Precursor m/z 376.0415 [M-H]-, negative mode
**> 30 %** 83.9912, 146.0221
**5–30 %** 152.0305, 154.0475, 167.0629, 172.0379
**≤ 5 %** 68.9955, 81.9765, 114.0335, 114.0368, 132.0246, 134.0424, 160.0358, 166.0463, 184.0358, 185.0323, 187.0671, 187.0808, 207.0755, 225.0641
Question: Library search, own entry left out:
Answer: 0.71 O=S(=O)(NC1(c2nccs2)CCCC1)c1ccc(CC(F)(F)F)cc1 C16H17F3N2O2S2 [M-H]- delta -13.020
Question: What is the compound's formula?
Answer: C14H14F3N3O2S2
Question: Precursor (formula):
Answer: C14H13F3N3O2S2-
Question: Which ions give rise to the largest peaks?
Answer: 146.0221 C6H3F3N-; 83.9912 C3H2NS-
Question: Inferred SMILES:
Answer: O=S(=O)(NC1(c2nccs2)CCCC1)c1ccc(C(F)(F)F)nc1
Question: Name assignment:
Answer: N-[1-(1,3-thiazol-2-yl)cyclopentyl]-6-(trifluoromethyl)pyridine-3-sulfonamide
Question: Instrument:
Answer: Bruker timsTOF Pro 2
Question: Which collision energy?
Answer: 60 eV
Question: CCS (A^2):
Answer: 175.6
